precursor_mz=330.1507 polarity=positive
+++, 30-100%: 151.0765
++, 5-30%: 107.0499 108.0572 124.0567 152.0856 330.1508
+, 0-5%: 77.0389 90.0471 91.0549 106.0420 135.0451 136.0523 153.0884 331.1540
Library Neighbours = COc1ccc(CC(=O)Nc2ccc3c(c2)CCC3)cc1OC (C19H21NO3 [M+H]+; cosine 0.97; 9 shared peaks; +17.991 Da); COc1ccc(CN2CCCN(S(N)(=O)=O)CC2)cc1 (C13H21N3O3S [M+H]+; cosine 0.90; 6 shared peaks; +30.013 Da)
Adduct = [M+H]+
Candidate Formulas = C11H22ClF2N5O2 (+1.3 ppm), C19H20FNO3 (+2.1 ppm), C11H25ClFN5OS (-5.5 ppm), C22H19NO2 (+5.6 ppm), C13H29Cl2N3S (-7.6 ppm); 44 CHNOPSFCl formulas within 10 ppm
Formula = C19H20FNO3
Precursor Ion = C19H21FNO3+
Rdbe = 10
Smiles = COc1ccc(CC(=O)N2CCCc3ccc(F)cc32)cc1OC
Instrument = Bruker timsTOF Pro 2
Collision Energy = 20/40/60 eV combined
Ccs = 180.3
